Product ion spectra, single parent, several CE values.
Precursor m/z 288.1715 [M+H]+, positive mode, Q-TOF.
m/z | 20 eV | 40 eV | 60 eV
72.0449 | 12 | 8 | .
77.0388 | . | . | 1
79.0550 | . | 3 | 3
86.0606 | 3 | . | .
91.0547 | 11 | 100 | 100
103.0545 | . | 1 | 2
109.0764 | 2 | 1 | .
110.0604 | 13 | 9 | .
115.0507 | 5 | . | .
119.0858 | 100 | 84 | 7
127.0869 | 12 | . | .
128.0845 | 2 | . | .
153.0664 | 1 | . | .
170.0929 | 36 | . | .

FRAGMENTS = 170.0929 C7H12N3O2+; 127.0869 C6H11N2O+; 119.0858 C9H11+; 110.0604 C6H8NO+
FORMULA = C16H21N3O2
SMILES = CCc1noc(C)c1NC(=O)NC(C)(C)c1ccccc1
NAME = 3-(3-ethyl-5-methyl-1,2-oxazol-4-yl)-1-(2-phenylpropan-2-yl)urea
